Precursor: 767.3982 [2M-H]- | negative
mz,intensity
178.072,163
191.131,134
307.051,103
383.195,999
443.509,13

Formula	C18H24N8O2
Fragments	383.195 C18H23N8O2-, 178.072 C7H8N5O-
Rdbe	11
Smiles	CC(C)Cn1nnc2c1CC(c1nc(CC(=O)Nc3ccn(C)n3)no1)CC2
Instrument	Bruker timsTOF Pro 2
Collision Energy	40 eV
Ccs	258.7
